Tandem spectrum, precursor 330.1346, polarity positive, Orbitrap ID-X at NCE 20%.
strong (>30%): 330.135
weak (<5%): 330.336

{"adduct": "[M+H]+", "candidate_formulas": "C19H23NS2 (+0.4 ppm), C11H25ClN3O4P (+0.6 ppm), C19H15N5O (-1.0 ppm), C9H21F2N7S2 (+1.6 ppm), C12H21F2NO7 (-3.9 ppm); 21 CHNOPSFCl formulas within 5 ppm", "formula": "C19H15N5O"}
